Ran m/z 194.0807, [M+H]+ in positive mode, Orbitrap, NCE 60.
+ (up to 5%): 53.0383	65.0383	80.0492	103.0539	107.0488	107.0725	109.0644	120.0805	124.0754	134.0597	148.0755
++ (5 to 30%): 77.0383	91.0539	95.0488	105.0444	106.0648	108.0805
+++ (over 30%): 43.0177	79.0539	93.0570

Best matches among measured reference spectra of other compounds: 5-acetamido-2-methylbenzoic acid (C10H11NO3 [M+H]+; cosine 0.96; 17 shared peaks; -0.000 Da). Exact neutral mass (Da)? 193.0739. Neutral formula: C10H11NO3. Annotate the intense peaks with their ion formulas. 106.0648 C7H8N+; 95.0488 C6H7O+; 93.0570 C6H7N+; 79.0539 C6H7+; 43.0177 C2H3O+. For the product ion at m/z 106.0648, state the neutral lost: C3H4O3. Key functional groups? carboxylic acid; amide; benzene ring. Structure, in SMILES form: CC(=O)Nc1cc(C(=O)O)ccc1C. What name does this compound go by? 3-acetamido-4-methylbenzoic acid.
